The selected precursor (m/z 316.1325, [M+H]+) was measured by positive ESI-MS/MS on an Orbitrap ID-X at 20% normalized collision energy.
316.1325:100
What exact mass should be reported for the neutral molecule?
315.1253
What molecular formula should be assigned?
C13H21N3O4S
